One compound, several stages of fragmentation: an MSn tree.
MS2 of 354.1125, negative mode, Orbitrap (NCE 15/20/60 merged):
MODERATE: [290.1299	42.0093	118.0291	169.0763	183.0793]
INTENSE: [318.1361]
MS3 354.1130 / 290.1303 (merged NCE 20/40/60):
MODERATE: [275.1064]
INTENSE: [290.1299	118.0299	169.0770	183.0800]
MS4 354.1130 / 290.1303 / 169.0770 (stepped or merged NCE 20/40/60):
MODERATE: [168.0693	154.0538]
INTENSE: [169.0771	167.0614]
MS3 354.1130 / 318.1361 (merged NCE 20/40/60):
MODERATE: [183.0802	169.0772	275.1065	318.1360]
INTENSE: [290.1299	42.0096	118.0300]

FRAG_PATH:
C18H17ClN5O-, minus ClH gives C18H16N5O-
Adduct: [M+Cl]-
Formula: C18H17N5O
Smiles: COc1ccc(-n2nnnc2-c2c[nH]c3c(C)c(C)ccc23)cc1
